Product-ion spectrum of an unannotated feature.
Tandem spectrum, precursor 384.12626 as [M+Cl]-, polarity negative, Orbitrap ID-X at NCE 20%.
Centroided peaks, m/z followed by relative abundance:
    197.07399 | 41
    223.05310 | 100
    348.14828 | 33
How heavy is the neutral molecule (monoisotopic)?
349.1572
Determine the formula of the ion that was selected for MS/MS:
C16H23ClN5O2S-
Assigned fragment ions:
348.14828 C16H22N5O2S-
m/z 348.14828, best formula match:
C16H22N5O2S-
Which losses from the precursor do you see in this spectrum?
ClH (hydrogen chloride) to 348.14828
Formula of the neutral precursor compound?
C16H23N5O2S
DBE:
8
Moieties:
amide; urea; thiophene; pyrazole
Elucidated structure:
CCCn1nccc1NC(=O)NC(CC)C(=O)NCc1cccs1
